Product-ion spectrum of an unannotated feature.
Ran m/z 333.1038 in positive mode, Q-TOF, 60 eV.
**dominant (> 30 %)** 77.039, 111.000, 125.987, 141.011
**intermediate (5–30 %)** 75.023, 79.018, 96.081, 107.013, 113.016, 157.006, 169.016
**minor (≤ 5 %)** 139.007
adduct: [M+H]+
neutral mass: 332.0961
diagnostic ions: 77.039 = phenyl
formula: C14H21ClN2O3S
rdbe: 5
groups: methoxy, primary amine, sulfonamide, benzene ring, piperidine, aryl chloride
smiles: O(C)c1ccc(S(=O)(=O)N2CCCC(C(C)N)C2)cc1Cl
name: 1-[1-(3-chloro-4-methoxybenzenesulfonyl)piperidin-3-yl]ethan-1-amine
